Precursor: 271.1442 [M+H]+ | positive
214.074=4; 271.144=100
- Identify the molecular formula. C16H18N2O2
- Annotate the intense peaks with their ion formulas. 214.074 C12H10N2O2+
- Assign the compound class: Quinolines and derivatives / Pyrroloquinolines
- What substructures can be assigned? lactam, benzene ring, pyridine
- Suggested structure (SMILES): c12c(n(C)c3ccccc3c1=O)C(C(C)CC)NC2=O
- Compound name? Quinolactacin A
- Instrument: Orbitrap ID-X
- Which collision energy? 20% (normalized)
